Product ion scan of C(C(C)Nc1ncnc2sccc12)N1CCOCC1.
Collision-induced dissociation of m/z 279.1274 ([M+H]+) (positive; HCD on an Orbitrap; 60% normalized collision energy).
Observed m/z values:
#mz | RelativeIntensity | ion
42.0337 | 4 | C2H4N+
56.0493 | 2 | C3H6N+
58.0649 | 21 | C3H8N+
84.0804 | 3 | C5H10N+
110.0056 | 3 | 
128.1067 | 13 | C7H14NO+
135.0008 | 17 | C6H3N2S+
151.0195 | 6 | C6H5N3S+
151.0322 | 19 | 
152.0274 | 13 | C6H6N3S+
176.0276 | 6 | C8H6N3S+
192.0587 | 100 | C9H10N3S+
